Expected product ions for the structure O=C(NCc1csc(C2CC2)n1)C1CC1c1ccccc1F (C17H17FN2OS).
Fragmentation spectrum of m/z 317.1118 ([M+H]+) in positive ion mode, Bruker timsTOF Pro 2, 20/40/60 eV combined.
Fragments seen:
mz = np.array([70.995, 109.045, 115.055, 125.039, 133.045, 135.061, 138.038, 145.045, 155.064, 163.056, 317.112])
intensity = np.array([136, 152, 258, 125, 126, 337, 999, 633, 184, 336, 565])
assignment = ["", "C7H6F+", "C9H7+", "C10H5+", "C9H6F+", "C9H8F+", "", "C10H6F+", "", "C10H8FO+", "C17H18FN2OS+"]
